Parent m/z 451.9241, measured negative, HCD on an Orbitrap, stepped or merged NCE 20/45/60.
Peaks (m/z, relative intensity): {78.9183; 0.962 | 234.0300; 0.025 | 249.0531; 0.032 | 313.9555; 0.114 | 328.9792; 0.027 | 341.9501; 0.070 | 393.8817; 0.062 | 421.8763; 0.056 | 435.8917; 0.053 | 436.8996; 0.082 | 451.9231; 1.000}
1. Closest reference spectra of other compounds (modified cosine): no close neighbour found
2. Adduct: [M-H]-
3. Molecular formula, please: C16H13Br2N3O3
4. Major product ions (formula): 436.8996 C15H9Br2N3O3-, 435.8917 C15H8Br2N3O3-, 421.8763 C14H6Br2N3O3-, 393.8817 C13H6Br2N3O2-, 78.9183 Br-
5. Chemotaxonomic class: Diazanaphthalenes / Benzodiazines
6. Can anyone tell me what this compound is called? WHI-P97
7. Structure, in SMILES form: n1cnc2cc(OC)c(OC)cc2c1Nc1cc(Br)c(O)c(Br)c1
